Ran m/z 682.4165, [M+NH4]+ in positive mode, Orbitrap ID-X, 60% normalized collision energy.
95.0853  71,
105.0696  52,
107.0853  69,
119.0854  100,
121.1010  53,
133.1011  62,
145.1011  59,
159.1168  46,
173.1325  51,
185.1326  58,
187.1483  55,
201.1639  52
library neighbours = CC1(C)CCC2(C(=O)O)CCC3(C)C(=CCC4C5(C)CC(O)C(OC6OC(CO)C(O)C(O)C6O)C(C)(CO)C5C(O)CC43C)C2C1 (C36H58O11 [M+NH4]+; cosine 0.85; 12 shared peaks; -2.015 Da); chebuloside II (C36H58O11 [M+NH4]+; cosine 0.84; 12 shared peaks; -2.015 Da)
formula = C36H56O11
precursor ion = C36H60NO11+
class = Triterpenoids
np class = Terpenoids / Triterpenoids
name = Ilexhainanoside D
smiles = CC1(C)CCC2(C(=O)OC3OC(CO)C(O)C(O)C3O)CCC3(C)C(=CCC4C5(C)CCC(O)C(C)(C(=O)O)C5CCC43C)C2C1O
reported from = Ilex hainanensis
